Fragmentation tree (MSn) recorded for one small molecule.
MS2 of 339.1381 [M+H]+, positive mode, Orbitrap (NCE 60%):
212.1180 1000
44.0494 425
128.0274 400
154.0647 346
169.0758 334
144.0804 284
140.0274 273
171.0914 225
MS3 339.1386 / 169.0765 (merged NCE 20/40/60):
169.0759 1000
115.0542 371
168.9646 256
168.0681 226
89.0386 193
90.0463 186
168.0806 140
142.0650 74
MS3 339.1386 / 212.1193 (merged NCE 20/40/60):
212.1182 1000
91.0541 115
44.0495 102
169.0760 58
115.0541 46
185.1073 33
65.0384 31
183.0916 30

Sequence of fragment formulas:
C17H19N6S+, minus C6H10N4S gives C11H9N2+
C17H19N6S+, minus C4H5N3S gives C13H14N3+
Question: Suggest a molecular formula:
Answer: C17H18N6S
Question: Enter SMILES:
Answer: C1CN(c2ccc(-c3ccccc3C)nn2)CCN1c1cnsn1
